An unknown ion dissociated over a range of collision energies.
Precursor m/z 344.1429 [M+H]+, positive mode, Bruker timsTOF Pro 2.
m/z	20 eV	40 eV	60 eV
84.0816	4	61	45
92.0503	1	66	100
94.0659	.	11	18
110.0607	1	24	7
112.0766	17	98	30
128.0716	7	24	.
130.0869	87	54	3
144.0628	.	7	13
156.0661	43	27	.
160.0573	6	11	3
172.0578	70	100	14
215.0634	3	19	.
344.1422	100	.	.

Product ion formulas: 215.0634 C9H9F2N2O2+, 172.0578 C8H8F2NO+, 160.0573 C7H8F2NO+, 144.0628 C7H8F2N+, 130.0869 C6H12NO2+, 128.0716 C6H10NO2+, 112.0766 C6H10NO+, 84.0816 C5H10N+. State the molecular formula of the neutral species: C15H19F2N3O4. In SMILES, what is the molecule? O=C(O)C1CCN(C(=O)NCc2cccnc2OCC(F)F)CC1.
